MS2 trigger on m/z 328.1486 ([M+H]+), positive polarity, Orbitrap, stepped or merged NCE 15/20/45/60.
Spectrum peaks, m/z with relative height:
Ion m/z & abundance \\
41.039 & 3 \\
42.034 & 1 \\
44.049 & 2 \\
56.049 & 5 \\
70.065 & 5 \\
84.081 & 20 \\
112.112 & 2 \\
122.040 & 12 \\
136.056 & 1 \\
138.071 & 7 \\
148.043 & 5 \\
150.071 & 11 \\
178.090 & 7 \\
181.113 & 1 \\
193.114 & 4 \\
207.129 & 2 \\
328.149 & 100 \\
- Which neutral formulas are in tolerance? C14H24ClF2NO3 (+0.1 ppm), C15H22FN3O2S (-1.1 ppm), C10H17N9O4 (+3.0 ppm), C8H19F2N9OS (+3.6 ppm), C16H23FNO3P (+4.2 ppm); 19 CHNOPSFCl formulas within 5 ppm
- From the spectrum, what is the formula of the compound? C15H22FN3O2S
- Main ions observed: 193.114 C11H14FN2+; 150.071 C9H9FN+; 148.043 C5H10NO2S+; 138.071 C8H9FN+; 122.040 C7H5FN+; 84.081 C5H10N+; 70.065 C4H8N+; 56.049 C3H6N+
- Structure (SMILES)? O=S(=O)(NCCN1CCN(c2ccc(F)cc2)CC1)C1CC1
